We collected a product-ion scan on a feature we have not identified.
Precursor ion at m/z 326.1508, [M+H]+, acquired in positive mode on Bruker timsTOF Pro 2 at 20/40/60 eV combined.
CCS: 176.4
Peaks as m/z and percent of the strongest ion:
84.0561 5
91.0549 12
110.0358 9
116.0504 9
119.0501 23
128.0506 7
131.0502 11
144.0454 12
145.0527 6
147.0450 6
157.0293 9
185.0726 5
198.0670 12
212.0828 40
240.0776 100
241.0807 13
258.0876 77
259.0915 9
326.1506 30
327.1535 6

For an [M+H]+ ion, the uncharged species has mass 326.1508 - 1.0073 = 325.1435 Da.
38 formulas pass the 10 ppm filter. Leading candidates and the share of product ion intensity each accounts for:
C18H19N3O3 +2.7 ppm, 93%
C12H20N7O2P +5.9 ppm, 78%
C11H16FN9O2 +7.5 ppm, 89%
The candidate C18H19N3O3 wins on explained fragment intensity; error +2.7 ppm, RDBE 11.
The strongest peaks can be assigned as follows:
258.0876 C13H12N3O3+, loss of C5H8
240.0776 C13H10N3O2+, loss of C5H10O
212.0828 C12H10N3O+, loss of C6H10O2
198.0670 C11H8N3O+, loss of C7H12O2
144.0454 C9H6NO+, loss of C9H14N2O2
131.0502 C9H7O+, loss of C9H13N3O2
119.0501 C8H7O+, loss of C10H13N3O2
110.0358 C4H4N3O+, loss of C14H16O2
91.0549 C7H7+, loss of C11H13N3O3; benzyl/tropylium
Possible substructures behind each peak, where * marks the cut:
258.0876 *n1nccc1NC(=O)C1Cc2ccccc2C(=O)O1
119.0501 *Cc1ccccc1C(*)=O
110.0358 *C(=O)Nc1ccnn1*
91.0549 *Cc1ccccc1*
Hence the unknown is O=C1OC(C(=O)Nc2ccnn2C2CCCC2)Cc2ccccc21, corresponding to C18H19N3O3.
